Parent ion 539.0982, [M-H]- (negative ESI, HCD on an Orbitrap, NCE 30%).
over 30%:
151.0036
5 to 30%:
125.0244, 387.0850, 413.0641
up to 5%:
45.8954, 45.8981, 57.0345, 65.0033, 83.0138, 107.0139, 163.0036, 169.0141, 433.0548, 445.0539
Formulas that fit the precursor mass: C30H20O10 (-0.3 ppm), C22H23F2N4O6PS (+2.0 ppm), C24H16N10O4S (-4.1 ppm), C32H26ClO2PS (-4.6 ppm); 373 CHNOPSFCl formulas within 5 ppm. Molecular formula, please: C30H20O10. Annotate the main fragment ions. 151.0036 C7H3O4-; 125.0244 C6H5O3-; 107.0139 C6H3O2-. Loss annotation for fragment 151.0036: C23H16O6. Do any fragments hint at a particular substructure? 151.0036 = flavonoid A-ring RDA ion (1,3A-). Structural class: Phenylpropanoids and polyketides > Flavonoids > Biflavonoids and polyflavonoids. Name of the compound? Volkensiflavone. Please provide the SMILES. Oc1cc(O)c2c(=O)cc(-c3ccc(O)cc3)oc2c1C1C(=O)c2c(O)cc(O)cc2OC1c1ccc(O)cc1. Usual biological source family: Clusiaceae.
